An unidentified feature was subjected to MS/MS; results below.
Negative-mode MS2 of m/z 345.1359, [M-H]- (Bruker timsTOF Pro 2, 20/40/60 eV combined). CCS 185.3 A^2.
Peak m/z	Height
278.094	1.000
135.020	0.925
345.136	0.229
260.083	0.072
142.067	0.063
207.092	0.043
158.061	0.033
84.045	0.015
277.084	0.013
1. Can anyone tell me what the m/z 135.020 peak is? C6H3N2O2-
2. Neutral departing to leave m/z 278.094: C4H5N
3. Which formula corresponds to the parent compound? C20H18N4O2
4. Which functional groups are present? amide; nitrile; benzene ring; pyridine
5. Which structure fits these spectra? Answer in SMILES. c1cccc2nc(C)cc(C(=O)Nc3ncccc3OCCCC#N)c12
6. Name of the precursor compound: N-[3-(3-cyanopropoxy)pyridin-2-yl]-2-methylquinoline-4-carboxamide
